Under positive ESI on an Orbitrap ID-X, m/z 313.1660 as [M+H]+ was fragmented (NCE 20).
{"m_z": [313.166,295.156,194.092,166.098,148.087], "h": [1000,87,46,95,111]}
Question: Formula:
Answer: C17H20N4O2
Question: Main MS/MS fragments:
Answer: 295.156 C17H19N4O+; 148.087 C8H10N3+
Question: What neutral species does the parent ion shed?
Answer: H2O (water) to 295.156
Question: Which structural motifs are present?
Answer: amide, benzene ring, pyrrolidine
Question: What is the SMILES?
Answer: CCOc1ccc(NC(=O)c2cncc(N3CCCC3)n2)cc1
